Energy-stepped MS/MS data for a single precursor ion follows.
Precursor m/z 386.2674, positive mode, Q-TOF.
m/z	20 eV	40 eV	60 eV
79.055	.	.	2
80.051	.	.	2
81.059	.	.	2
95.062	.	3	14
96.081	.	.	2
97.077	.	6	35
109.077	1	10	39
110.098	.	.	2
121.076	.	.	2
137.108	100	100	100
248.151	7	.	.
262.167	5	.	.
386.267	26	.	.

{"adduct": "[M+H]+", "fragments": "137.108 C8H13N2+; 109.077 C6H9N2+; 97.077 C5H9N2+; 95.062 C5H7N2+", "formula": "C20H31N7O", "smiles": "Cc1nc(C(=O)N(C)Cc2cn(C)nc2C(C)C)nc(N2CCC(N)C2)c1C"}
